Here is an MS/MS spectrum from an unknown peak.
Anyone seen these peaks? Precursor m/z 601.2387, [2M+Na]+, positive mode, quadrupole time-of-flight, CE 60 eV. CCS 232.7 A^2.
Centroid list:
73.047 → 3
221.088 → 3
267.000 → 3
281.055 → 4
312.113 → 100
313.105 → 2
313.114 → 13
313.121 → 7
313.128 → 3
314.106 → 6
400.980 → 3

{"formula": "C15H19N3OS", "smiles": "O=C(CCc1ccsc1)N1CCCC1Cn1cccn1"}
